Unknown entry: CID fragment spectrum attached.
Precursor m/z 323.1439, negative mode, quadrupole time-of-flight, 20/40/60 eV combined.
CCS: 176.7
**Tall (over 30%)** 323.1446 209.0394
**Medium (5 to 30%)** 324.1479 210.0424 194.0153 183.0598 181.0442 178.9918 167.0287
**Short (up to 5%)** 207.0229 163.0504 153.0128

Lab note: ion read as [M-H]-, so M = 323.1439 + 1.0073 = 324.1512 Da.
Mass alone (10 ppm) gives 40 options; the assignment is C16H24N2O3S, error +1.3 ppm, RDBE 6.
Here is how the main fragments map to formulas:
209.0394 C9H9N2O2S-, loss of C7H14O
194.0153 C8H6N2O2S-, loss of C8H17O
183.0598 C8H11N2OS-, loss of C8H12O2
181.0442 C8H9N2OS-, loss of C8H14O2
167.0287 C7H7N2OS-, loss of C9H16O2
The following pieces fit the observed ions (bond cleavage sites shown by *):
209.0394 *C(=O)CCc1c(C)nc(SC)[nH]c1=O
183.0598 *CCc1c(C)nc(SC)[nH]c1=O
181.0442 *CCc1c(C)nc(SC)[nH]c1=O
167.0287 *Cc1c(C)nc(SC)[nH]c1=O
Annotation: O=c1[nH]c(SC)nc(C)c1CCC(=O)OC1CCCCCC1, C16H24N2O3S
